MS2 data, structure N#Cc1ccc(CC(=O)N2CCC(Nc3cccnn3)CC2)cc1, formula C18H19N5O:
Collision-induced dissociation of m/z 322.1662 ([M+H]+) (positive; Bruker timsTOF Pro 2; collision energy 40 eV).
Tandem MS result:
82.0667 65 C5H8N+
84.0820 999 C5H10N+
89.0398 45 C7H5+
96.0569 937 C4H6N3+
108.0565 101 C5H6N3+
116.0504 799 C8H6N+
134.0719 49 C7H8N3+
162.1032 103 C9H12N3+
173.0720 36 C10H9N2O+
179.1299 51 C9H15N4+
227.1192 88 C14H15N2O+
322.1678 62 C18H20N5O+
